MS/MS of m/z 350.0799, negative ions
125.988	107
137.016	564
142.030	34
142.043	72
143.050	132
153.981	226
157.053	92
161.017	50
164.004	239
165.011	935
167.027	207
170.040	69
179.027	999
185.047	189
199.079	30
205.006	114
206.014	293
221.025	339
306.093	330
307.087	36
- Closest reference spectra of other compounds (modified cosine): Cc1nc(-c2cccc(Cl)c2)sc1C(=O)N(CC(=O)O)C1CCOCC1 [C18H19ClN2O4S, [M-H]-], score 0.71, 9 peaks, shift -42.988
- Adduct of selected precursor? [M-H]-
- Determine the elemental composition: C17H18ClNO5
- Which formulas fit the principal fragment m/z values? 306.093 C16H17ClNO3-; 206.014 C11H7ClO2-; 165.011 C9H6ClO-; 164.004 C9H5ClO-; 137.016 C8H6Cl-
- What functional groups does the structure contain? carboxylic acid; amide; benzene ring; furan; aryl chloride
- What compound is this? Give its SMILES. Cc1c(C(=O)N(CC(=O)O)C2CCOCC2)oc2c(Cl)cccc12
- Instrument: Bruker timsTOF Pro 2
- Energy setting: 40 eV
- Collision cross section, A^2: 185.8
